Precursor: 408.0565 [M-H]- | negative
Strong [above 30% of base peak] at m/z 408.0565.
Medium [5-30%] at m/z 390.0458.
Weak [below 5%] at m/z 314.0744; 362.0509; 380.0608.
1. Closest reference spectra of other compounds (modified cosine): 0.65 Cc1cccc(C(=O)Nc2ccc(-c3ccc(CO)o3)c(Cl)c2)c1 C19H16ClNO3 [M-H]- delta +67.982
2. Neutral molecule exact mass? 409.0651
3. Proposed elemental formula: C14H15F3N3O6P
4. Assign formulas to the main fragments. 390.0458 C14H12F3N3O5P-
5. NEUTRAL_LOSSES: H2O (water) to 390.0458
6. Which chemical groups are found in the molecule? aniline nitrogen, benzene ring, morpholine, trifluoromethyl
7. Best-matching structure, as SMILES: O=c1[nH]c2cc(C(F)(F)F)c(N3CCOCC3)cc2n(CP(=O)(O)O)c1=O
8. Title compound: Fanapanel
9. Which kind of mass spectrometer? Orbitrap ID-X
10. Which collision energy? NCE 20
